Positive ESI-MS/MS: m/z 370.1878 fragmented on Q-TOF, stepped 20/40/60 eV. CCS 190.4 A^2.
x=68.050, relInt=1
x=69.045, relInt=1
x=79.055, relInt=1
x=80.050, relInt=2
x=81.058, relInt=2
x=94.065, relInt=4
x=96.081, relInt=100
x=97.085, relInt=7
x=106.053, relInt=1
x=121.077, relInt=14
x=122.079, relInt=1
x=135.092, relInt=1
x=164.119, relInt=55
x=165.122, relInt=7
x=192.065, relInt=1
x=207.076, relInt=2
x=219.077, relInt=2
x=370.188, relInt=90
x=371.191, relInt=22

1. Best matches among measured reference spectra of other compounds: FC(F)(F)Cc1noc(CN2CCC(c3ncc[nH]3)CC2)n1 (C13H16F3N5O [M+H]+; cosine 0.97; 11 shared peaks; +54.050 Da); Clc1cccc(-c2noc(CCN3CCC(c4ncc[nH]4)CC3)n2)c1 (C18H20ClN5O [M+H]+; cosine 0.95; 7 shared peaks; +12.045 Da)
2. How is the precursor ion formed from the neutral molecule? [M+H]+
3. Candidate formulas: C19H23N5O3 (+1.2 ppm), C12H28FN7OS2 (+6.6 ppm), C17H33Cl2NO3 (-8.7 ppm); 52 CHNOPSFCl formulas within 10 ppm
4. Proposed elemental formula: C19H23N5O3
5. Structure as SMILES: COc1cc2nc(CN3CCC(c4ncc[nH]4)CC3)[nH]c(=O)c2cc1OC
